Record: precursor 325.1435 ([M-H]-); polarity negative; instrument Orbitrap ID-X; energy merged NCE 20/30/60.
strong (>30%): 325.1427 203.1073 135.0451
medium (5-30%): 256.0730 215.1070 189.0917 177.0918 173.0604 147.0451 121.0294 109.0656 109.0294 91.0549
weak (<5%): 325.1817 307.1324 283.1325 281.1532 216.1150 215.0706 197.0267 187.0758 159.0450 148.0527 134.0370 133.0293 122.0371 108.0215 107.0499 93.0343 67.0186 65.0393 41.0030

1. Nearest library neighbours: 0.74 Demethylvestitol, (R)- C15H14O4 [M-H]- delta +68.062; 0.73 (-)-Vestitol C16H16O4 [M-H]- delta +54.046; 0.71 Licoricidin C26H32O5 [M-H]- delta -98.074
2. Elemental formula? C20H22O4
3. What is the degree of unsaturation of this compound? 10
4. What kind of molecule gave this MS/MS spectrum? Phenylpropanoids and polyketides > Isoflavonoids > Isoflavans
5. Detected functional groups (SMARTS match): phenol, benzene ring, prenyl
6. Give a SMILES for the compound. CC(C)=CCc1c(O)ccc2c1OCC(c1ccc(O)cc1O)C2
7. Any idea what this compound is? Preglabridin
